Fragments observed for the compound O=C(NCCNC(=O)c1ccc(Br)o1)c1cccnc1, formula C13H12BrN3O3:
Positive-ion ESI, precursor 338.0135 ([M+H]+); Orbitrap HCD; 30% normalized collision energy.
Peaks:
Abundant (> 30 %): 106.029 149.071 214.982 215.965 | Less abundant (5–30 %): 148.087 172.923 338.014 | Low abundance (≤ 5 %): 44.050 78.034 192.077 320.003
